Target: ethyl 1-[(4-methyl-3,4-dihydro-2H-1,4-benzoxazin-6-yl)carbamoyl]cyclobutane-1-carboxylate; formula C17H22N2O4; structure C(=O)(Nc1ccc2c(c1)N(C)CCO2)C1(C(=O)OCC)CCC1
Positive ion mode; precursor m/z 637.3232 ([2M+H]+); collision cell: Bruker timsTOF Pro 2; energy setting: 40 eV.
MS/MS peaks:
<peaks>
99.044 [5%] <C5H7O2+>
191.082 [12%] <C10H11N2O2+>
191.086 [3%]
245.091 [21%] <C13H13N2O3+>
273.124 [33%] <C15H17N2O3+>
301.155 [7%] <C17H21N2O3+>
319.166 [100%] <C17H23N2O4+>
</peaks>
